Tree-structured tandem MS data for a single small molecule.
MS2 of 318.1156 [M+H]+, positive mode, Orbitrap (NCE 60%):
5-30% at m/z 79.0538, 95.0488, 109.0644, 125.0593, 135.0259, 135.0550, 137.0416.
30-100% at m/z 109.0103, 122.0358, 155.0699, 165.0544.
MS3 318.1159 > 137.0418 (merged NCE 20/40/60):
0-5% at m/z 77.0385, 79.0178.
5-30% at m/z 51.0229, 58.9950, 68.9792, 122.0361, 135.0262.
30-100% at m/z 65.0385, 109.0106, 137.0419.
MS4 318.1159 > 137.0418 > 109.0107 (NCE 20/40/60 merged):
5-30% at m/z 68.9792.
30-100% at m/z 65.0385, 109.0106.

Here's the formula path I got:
C17H20NO3S+ -(C9H11NO3)-> C8H9S+ -(C2H4)-> C6H5S+
- Based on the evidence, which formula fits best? C17H19NO3S
- Identity: 3,5-dimethoxy-N-[2-(phenylsulfanyl)ethyl]benzamide
- Proposed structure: COc1cc(OC)cc(C(=O)NCCSc2ccccc2)c1
